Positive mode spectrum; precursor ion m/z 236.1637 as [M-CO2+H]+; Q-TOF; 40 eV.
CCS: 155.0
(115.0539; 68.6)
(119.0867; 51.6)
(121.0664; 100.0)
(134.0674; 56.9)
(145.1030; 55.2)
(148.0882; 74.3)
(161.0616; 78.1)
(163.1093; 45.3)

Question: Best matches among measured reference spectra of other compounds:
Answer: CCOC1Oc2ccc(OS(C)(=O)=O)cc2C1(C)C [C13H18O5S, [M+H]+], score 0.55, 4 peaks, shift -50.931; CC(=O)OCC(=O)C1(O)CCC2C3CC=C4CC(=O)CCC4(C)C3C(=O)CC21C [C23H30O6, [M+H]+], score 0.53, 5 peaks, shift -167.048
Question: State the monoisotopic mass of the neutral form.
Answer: 279.1471
Question: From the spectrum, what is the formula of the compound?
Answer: C15H21NO4
Question: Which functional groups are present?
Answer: carboxylic acid, tertiary amine, benzene ring
Question: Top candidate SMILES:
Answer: CCOc1cc2c(cc1CN(C)CC(=O)O)OC(C)C2
Question: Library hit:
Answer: 2-{[(5-ethoxy-2-methyl-2,3-dihydro-1-benzofuran-6-yl)methyl](methyl)amino}acetic acid
